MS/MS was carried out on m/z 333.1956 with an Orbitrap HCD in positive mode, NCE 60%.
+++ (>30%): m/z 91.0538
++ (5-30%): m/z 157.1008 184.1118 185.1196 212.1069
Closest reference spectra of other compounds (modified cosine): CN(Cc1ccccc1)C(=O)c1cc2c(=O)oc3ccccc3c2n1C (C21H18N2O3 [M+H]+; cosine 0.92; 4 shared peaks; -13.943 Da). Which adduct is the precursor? [M+H]+. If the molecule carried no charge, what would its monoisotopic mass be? 332.1889. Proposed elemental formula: C22H24N2O. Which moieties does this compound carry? amide, benzene ring. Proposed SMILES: Cc1ccc(-c2cc(C(=O)N(C)Cc3ccccc3)c(C)[nH]2)cc1C. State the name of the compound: N-benzyl-5-(3,4-dimethylphenyl)-N,2-dimethyl-1H-pyrrole-3-carboxamide.
